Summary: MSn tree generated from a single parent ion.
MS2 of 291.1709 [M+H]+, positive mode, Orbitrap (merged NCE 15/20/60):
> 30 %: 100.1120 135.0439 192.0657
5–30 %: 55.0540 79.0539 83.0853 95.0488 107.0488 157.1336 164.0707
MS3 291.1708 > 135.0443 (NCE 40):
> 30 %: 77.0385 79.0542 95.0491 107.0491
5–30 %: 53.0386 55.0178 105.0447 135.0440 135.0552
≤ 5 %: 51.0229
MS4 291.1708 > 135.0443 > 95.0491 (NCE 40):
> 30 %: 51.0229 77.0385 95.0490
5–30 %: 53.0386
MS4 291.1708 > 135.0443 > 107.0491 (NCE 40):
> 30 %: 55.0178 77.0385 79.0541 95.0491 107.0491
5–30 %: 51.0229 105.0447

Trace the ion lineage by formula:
C16H23N2O3+ -(C8H16N2O)-> C8H7O2+ -(C2O)-> C6H7O+
C16H23N2O3+ -(C8H16N2O)-> C8H7O2+ -(CO)-> C7H7O+
1. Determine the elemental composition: C16H22N2O3
2. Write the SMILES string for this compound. Oc1ccc(C)cc1C(=O)NCC(=O)NC1CCCCC1
3. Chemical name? N-cyclohexyl-2-[(2-hydroxy-5-methylphenyl)formamido]acetamide
